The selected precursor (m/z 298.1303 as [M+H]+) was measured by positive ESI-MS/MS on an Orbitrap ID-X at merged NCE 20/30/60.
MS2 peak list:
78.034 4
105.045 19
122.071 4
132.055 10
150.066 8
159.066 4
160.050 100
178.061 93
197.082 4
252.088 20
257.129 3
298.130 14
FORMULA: C15H15N5O2
SMILES: CCOc1ncccc1NC(=O)c1cnn2ccc(C)nc12
